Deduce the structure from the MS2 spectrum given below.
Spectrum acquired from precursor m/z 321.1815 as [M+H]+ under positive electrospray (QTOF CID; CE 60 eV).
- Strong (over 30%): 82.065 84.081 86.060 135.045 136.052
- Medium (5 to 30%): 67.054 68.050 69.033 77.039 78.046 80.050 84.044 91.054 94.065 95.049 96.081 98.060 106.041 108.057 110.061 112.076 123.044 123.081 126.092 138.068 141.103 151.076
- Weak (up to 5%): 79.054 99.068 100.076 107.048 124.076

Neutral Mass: 320.1736
Precursor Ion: C17H25N2O4+
Fragments: 136.052 C8H8O2+; 135.045 C8H7O2+; 123.044 C7H7O2+; 91.054 C7H7+; 86.060 C4H8NO+; 84.081 C5H10N+; 84.044 C4H6NO+; 82.065 C5H8N+
Diagnostic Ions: 84.081 = tetrahydropyridinium (piperidine type), 77.039 = phenyl
Formula: C17H24N2O4
Rdbe: 7
Groups: amide; methoxy; benzene ring; piperidine
Smiles: CNC(=O)C1CCN(C(=O)COc2ccc(C)cc2OC)CC1
